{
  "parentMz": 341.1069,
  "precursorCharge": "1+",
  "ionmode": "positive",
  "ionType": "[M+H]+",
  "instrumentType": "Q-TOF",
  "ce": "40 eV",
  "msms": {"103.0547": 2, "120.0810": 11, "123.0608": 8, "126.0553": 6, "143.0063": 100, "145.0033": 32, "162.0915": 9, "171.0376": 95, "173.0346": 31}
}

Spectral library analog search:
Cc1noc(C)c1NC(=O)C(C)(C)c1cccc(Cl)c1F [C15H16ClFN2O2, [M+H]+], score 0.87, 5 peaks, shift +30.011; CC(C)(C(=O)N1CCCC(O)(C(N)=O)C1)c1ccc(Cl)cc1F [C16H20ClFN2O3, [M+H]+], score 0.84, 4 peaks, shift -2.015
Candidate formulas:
C7H20ClF2N6O3P (+1.5 ppm), C16H18ClFN2O3 (+1.8 ppm), C14H18Cl2N6 (+7.7 ppm), C19H14F2N2O2 (-8.0 ppm); 89 CHNOPSFCl formulas within 10 ppm
Elemental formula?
C16H18ClFN2O3
Best-matching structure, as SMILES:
CC(C)(C(=O)NCCN1C(=O)CCC1=O)c1ccc(Cl)cc1F
